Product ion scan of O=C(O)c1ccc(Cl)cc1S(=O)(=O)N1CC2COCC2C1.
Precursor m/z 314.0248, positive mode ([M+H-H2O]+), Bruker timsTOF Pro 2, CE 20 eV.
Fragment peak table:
```
m_z = 67.054; relInt = 12
m_z = 79.058; relInt = 9
m_z = 97.065; relInt = 57
m_z = 202.955; relInt = 17
m_z = 229.967; relInt = 19
m_z = 229.973; relInt = 10
m_z = 284.014; relInt = 9
m_z = 314.025; relInt = 100
```
